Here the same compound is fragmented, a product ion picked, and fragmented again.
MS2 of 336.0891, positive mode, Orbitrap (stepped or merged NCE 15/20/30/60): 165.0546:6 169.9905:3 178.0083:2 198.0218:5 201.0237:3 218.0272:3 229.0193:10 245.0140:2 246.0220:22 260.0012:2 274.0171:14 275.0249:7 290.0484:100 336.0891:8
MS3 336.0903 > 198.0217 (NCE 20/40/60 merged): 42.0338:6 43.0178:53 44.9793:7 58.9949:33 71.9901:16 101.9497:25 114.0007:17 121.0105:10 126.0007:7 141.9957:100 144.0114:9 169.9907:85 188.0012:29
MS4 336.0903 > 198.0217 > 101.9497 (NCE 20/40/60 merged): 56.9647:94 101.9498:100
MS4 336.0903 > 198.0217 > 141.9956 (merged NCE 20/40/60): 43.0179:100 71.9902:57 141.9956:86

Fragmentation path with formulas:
C16H18NO5S+ -(C8H10O2)-> C8H8NO3S+ -(C3H4O)-> C5H4NO2S+
- Adduct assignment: [M+H]+
- Write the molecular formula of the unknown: C16H17NO5S
- Structural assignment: CCOC(=O)c1nc(C)sc1C(=O)c1ccc(OC)c(OC)c1
